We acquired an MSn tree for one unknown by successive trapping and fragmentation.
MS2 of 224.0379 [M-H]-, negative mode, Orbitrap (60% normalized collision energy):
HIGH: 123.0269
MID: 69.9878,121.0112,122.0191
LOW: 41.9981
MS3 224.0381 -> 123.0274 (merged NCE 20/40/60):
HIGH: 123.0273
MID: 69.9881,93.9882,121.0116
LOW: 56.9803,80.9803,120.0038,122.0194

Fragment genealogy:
C10H10NO3S- -(C3H3NO3)-> C7H7S-
{"formula": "C10H11NO3S", "smiles": "O=C(O)CNC(=O)c1cc2c(s1)CCC2"}
